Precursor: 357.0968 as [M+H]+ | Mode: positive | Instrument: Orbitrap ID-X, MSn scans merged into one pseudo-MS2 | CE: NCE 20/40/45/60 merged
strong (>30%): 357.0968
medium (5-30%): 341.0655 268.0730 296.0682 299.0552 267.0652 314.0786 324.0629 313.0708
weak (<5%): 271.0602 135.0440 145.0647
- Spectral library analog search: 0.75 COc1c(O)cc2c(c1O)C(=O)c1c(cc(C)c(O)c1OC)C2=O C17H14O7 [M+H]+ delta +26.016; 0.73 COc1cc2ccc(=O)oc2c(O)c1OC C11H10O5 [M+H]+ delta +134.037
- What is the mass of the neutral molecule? 356.0896
- Predicted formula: C19H16O7
- Precursor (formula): C19H17O7+
- Any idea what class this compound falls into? Flavonoids / O-methylated flavonoids
- Suggested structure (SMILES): COc1ccc(-c2oc3cc4c(c(OC)c3c(=O)c2OC)OCO4)cc1
- What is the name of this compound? 7,9-dimethoxy-6-(4-methoxyphenyl)-[1,3]dioxolo[4,5-g]chromen-8-one
